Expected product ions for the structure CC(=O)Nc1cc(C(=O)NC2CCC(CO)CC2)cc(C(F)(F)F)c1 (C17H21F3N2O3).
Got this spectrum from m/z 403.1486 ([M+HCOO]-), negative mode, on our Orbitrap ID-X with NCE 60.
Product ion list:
41.9981,123 = CNO-
44.9977,60
160.0373,999 = C7H5F3N-
186.0163,21
202.0478,551
203.0430,130
315.1319,82
357.1433,22 = C17H20F3N2O3-
